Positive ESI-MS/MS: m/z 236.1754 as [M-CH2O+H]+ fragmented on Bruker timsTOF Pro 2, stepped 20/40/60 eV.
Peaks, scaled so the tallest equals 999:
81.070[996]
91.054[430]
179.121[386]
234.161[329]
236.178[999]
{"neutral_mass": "265.1790", "precursor_ion": "C13H22N3O+", "fragments": "179.121 C10H15N2O+, 91.054 C7H7+, 81.070 C6H9+", "formula": "C14H23N3O2", "rdbe": "5", "groups": "amide, lactam, secondary amine, piperidine", "smiles": "O=C1CCC(NC(=O)C2CC2)C(C2CCNCC2)N1"}
